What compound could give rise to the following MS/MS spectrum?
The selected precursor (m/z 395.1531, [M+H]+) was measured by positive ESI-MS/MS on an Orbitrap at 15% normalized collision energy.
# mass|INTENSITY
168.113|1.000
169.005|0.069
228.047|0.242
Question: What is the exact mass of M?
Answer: 394.1453
Question: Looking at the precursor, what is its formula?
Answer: C18H21F2N4O4+
Question: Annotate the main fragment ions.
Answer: 228.047 C10H8F2NO3+; 168.113 C8H14N3O+
Question: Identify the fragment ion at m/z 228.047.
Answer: C10H8F2NO3+
Question: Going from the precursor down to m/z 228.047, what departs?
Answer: C8H13N3O
Question: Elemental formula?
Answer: C18H20F2N4O4
Question: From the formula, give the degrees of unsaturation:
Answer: 10
Question: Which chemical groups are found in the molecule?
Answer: amide, benzene ring, piperidine
Question: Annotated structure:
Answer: Cc1noc(C2CCN(C(=O)CNC(=O)c3ccccc3OC(F)F)CC2)n1
